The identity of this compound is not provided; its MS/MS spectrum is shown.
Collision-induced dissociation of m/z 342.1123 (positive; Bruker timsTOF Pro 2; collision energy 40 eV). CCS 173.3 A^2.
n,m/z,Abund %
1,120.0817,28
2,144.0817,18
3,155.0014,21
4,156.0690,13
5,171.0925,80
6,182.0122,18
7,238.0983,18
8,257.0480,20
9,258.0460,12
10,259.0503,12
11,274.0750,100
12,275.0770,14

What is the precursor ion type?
[M+H]+
What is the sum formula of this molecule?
C17H16ClN5O
What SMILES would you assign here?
NC(=O)c1cnc(NCc2cccc(Cn3cccn3)c2)c(Cl)c1
Common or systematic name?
5-chloro-6-[({3-[(1H-pyrazol-1-yl)methyl]phenyl}methyl)amino]pyridine-3-carboxamide
